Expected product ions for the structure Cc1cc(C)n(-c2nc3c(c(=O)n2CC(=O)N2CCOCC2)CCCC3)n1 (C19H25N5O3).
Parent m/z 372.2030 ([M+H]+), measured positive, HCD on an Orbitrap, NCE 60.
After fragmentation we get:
- strong, over 30%: 100.075 [C5H10NO+],109.076
- medium, 5 to 30%: 56.049 [C3H6N+],58.065 [C3H8N+],70.065 [C4H8N+],86.060 [C4H8NO+],128.070 [C6H10NO2+],227.129 [C13H15N4+],257.140 [C14H17N4O+]
- weak, up to 5%: 72.080 [C4H10N+]
